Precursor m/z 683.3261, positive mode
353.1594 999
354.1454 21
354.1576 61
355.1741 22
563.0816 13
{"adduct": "[2M+Na]+", "formula": "C17H22N4O3", "instrument": "Bruker timsTOF Pro 2", "collision_energy": "20 eV", "ccs": "263.0"}
